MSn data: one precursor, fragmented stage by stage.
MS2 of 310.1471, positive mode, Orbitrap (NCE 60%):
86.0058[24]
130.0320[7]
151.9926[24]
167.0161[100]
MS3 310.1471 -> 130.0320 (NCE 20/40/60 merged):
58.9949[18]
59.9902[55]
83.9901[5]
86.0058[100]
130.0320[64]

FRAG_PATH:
C16H24NO3S+ -(C11H16O2)-> C5H8NOS+
adduct: [M+H]+
formula: C16H23NO3S
smiles: C1CN(C(=S)c2ccc(OCCCC)c(OC)c2)CCO1
